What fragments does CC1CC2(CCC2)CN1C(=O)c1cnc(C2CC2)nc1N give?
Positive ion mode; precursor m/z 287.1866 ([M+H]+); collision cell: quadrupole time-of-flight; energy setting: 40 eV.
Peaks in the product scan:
strong (>30%): 95.025 162.067 [C8H8N3O+] 164.083 [C8H10N3O+] 259.156 [C14H19N4O+] 287.188 [C16H23N4O+]
medium (5-30%): 97.040 124.113 [C8H14N+] 126.128 [C8H16N+] 134.072 [C7H8N3+] 161.083 [C8H9N4+]
weak (<5%): 68.014 [C3H2NO+] 98.097 [C6H12N+] 107.061 175.087 179.093 [C8H11N4O+] 190.085 [C9H10N4O+] 191.094 [C9H11N4O+] 205.108 [C10H13N4O+]
